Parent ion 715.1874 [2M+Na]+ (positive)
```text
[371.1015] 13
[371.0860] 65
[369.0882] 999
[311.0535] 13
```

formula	C17H18N2O4S
precursor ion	C34H36N4NaO8S2+
fragments	369.0882 C17H18N2NaO4S+
instrument	Bruker timsTOF Pro 2
collision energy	60 eV
ccs	252.8
